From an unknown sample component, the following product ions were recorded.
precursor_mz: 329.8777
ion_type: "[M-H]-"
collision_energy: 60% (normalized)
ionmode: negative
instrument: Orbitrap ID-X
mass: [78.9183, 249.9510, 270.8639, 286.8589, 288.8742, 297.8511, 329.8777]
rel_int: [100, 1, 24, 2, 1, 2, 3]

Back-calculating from [M-H]-, 329.8777 + 1.0073 yields a neutral mass of 330.8850 Da.
Allowing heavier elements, C10H7Br2NO2 fits at +1.9 ppm (RDBE 7).
Subformula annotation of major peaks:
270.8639 C8H3Br2N-, loss of C2H3O2
78.9183 Br-, loss of C10H6BrNO2; bromide
Which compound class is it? Indoles and derivatives
Correct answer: COC(=O)c1c[nH]c2cc(Br)c(Br)cc12 with formula C10H7Br2NO2
